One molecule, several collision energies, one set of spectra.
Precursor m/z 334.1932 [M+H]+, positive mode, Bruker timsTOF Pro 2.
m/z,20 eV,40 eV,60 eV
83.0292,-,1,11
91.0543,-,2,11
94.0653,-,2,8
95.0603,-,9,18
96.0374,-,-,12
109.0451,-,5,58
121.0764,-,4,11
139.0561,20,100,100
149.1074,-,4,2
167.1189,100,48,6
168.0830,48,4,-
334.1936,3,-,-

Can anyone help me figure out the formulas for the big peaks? 168.0830 C9H11FNO+; 139.0561 C8H8FO+; 121.0764 C7H9N2+; 109.0451 C7H6F+; 96.0374 C6H5F+; 95.0603 C5H7N2+; 91.0543 C7H7+; 83.0292 C5H4F+
Provide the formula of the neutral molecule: C18H24FN3O2
Structure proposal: COc1ccc(F)c(CNCC2CCCOC2c2cnn(C)c2)c1
